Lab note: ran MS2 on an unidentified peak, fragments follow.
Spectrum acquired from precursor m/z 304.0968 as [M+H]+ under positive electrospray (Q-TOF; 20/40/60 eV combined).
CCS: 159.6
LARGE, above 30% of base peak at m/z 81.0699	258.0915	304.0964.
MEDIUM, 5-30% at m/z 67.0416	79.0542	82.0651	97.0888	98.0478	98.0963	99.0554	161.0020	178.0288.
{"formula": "C11H17N3O5S", "smiles": "Cc1onc(N)c1S(=O)(=O)N1C(C(=O)O)CCC1(C)C", "name": "1-[(3-amino-5-methyl-1,2-oxazol-4-yl)sulfonyl]-5,5-dimethylpyrrolidine-2-carboxylic acid"}
